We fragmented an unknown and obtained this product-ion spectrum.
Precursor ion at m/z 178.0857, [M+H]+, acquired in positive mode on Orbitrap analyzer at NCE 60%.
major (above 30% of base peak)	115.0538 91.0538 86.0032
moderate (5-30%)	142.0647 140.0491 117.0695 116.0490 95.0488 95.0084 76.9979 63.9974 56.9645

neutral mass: 177.0790
precursor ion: C10H12NO2+
fragments: 142.0647 C10H8N+, 117.0695 C9H9+, 116.0490 C8H6N+, 115.0538 C9H7+, 95.0488 C6H7O+, 91.0538 C7H7+
neutral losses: H4O2 (two waters) to 142.0647
diagnostic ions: 91.0538 = benzyl/tropylium
formula: C10H11NO2
groups: carboxylic acid; secondary amine; benzene ring
smiles: O=C(O)c1cccc2c1CCNC2
